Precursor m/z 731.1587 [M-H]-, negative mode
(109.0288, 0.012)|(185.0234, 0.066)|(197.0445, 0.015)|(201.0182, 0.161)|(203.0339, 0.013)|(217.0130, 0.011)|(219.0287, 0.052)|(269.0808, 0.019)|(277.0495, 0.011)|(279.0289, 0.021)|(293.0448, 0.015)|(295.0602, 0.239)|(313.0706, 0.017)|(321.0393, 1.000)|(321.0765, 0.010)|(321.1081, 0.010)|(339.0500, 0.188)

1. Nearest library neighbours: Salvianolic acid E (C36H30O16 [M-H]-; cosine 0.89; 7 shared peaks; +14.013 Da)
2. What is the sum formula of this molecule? C37H32O16
3. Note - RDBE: 22
4. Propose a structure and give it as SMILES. COC(=O)C(Cc1ccc(O)c(O)c1)OC(=O)C=Cc1ccc(O)c2c1C(C(=O)OC(Cc1ccc(O)c(O)c1)C(=O)O)C(c1ccc(O)c(O)c1)O2
5. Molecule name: 9'-Methyl lithospermate B
6. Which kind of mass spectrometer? Orbitrap ID-X
7. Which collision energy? NCE 30%
